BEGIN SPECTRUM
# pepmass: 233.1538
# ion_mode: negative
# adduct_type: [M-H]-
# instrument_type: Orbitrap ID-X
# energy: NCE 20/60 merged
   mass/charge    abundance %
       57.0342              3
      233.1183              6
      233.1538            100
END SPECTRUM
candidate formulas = C10H23ClN4 (-0.2 ppm), C8H19FN6O (+2.7 ppm), C15H22O2 (-3.9 ppm)
formula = C15H22O2
class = Sesquiterpenoids
smiles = C=C1C2CCC(C(=O)O)C23CCC(C3)C1(C)C
name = Zizanoic acid
reported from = Chrysopogon zizanioides, Artemisia annua
